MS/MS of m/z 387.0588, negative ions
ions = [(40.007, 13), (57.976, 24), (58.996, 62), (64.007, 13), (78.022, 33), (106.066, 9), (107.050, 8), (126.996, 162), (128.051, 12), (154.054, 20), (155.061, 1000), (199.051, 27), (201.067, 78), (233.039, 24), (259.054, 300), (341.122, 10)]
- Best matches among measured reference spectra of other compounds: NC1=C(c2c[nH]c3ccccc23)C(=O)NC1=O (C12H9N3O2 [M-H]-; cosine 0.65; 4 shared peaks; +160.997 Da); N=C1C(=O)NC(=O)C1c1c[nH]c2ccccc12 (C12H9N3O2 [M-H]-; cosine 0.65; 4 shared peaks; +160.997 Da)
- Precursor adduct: [M-H]-
- MolecularFormula: C19H17ClN2O3S
- Top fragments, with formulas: 259.054 C13H11N2O2S-, 201.067 C11H9N2O2-, 155.061 C10H7N2-, 126.996 C6H4ClO-, 58.996 C2H3S-
- Functional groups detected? thioether; benzene ring; pyrimidine; aryl chloride
- Molecular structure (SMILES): O=c1[nH]c(SCCOc2ccc(Cl)cc2)nc(O)c1Cc1ccccc1
- Name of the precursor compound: 5-benzyl-2-{[2-(4-chlorophenoxy)ethyl]sulfanyl}-6-hydroxy-4(3H)-pyrimidinone
- Instrument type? Orbitrap ID-X, MSn scans merged into one pseudo-MS2
- Energy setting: merged NCE 15/20/40/60
